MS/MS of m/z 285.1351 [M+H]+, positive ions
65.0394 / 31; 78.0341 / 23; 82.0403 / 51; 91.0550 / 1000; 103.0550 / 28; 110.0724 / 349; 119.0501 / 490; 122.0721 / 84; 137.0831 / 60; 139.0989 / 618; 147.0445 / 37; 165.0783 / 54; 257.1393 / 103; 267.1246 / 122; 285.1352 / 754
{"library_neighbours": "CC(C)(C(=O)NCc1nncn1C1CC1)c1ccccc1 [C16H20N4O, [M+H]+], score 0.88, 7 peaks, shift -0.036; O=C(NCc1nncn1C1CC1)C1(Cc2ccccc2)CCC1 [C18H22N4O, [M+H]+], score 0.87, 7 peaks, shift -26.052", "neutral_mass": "284.1273", "formula": "C15H16N4O2", "smiles": "O=C(C1Cc2ccccc2O1)N1CCC(c2nnc[nH]2)C1", "instrument": "Bruker timsTOF Pro 2", "collision_energy": "stepped 20/40/60 eV", "ccs": "164.8"}
